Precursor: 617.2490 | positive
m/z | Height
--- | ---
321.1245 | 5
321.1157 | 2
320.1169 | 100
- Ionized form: [2M+Na]+
- Assigned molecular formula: C14H17F2N3O2
- Instrument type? Bruker timsTOF Pro 2
- Collision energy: 20 eV
- CCS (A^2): 224.6
